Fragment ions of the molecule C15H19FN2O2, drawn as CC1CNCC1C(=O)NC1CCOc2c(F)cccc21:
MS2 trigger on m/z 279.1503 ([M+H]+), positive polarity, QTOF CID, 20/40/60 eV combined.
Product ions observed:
strong (>30%): 151.0563 103.0552 279.1512 123.0614 129.1029
medium (5-30%): 112.0766 77.0398 84.0820
Collision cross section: 171.8
